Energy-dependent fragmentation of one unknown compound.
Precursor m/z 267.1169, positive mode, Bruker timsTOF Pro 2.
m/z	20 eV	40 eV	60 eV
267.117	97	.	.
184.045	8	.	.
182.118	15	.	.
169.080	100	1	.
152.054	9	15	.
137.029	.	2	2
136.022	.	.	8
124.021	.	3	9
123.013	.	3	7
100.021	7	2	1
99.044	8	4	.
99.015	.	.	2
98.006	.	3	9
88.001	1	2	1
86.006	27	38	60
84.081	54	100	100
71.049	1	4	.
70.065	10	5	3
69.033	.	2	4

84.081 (C5H10N+) becomes the base peak at high energy, while 169.080 (C8H13N2S+) holds that role at low energy.
Q: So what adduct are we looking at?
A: [M+H]+
Q: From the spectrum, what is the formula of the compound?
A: C13H18N2O2S
Q: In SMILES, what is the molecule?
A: O=C(C1CCOC1)N1CCCCC1c1nccs1
Q: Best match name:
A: 1-(oxolane-3-carbonyl)-2-(1,3-thiazol-2-yl)piperidine
